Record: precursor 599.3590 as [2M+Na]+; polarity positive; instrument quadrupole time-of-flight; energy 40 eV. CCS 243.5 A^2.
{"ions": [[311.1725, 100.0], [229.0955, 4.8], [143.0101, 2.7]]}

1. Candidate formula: C17H24N2O2
2. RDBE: 7
3. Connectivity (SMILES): NC1CCN(C(=O)c2ccccc2OC2CCCCC2)C1
